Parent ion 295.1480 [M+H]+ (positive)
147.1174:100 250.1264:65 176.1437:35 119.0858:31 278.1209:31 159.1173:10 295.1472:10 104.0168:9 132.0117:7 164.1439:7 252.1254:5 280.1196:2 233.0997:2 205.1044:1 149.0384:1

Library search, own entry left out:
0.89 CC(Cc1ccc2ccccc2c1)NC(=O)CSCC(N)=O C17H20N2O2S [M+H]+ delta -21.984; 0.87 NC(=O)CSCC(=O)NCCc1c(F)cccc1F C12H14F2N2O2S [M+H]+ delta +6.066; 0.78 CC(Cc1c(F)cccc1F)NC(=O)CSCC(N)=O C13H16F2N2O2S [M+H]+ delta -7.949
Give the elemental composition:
C15H22N2O2S
Interpreted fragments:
278.1209 C15H20NO2S+, 250.1264 C14H20NOS+, 176.1437 C12H18N+, 164.1439 C11H18N+, 147.1174 C11H15+, 132.0117 C4H6NO2S+, 119.0858 C9H11+, 104.0168 C3H6NOS+
Molecular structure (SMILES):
Cc1cc(C)cc(CC(C)NC(=O)CSCC(N)=O)c1
Instrument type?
Bruker timsTOF Pro 2
Collision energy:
20 eV
Collision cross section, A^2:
171.1
